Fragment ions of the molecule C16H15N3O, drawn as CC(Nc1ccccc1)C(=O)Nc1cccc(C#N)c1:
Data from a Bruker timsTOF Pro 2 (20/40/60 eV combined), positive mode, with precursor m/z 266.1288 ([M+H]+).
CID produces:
strong (>30%): 120.081
medium (5-30%): 77.038 93.057 103.054 118.065
weak (<5%): 91.054 92.050
CCS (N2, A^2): 170.6
